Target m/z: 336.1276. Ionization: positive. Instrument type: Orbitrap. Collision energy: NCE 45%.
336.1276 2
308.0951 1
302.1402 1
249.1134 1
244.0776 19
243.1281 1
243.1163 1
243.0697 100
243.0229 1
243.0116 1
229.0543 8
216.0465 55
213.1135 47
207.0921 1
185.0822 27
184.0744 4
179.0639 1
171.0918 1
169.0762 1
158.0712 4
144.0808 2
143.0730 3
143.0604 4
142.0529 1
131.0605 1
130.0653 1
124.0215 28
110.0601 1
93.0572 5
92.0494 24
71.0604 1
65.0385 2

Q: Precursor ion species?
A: [M+H]+
Q: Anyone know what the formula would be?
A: C18H17N5S
Q: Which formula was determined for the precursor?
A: C18H18N5S+
Q: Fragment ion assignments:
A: 243.0697 C12H11N4S+; 216.0465 C10H8N4S+; 213.1135 C12H13N4+; 185.0822 C10H9N4+; 124.0215 C6H6NS+
Q: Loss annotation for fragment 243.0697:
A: C6H7N
Q: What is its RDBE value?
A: 13
Q: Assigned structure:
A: CCn1c(SCc2cccnc2)nnc1-c1c[nH]c2ccccc12
